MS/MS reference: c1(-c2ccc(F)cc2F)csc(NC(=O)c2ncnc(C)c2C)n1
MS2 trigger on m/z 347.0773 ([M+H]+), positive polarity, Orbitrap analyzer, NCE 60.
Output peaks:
m/z 53.0383;14  66.0335;100  80.0491;23  107.0600;33 [C6H7N2+]  109.0757;7 [C6H9N2+]  239.0086;7 [C10H5F2N2OS+].
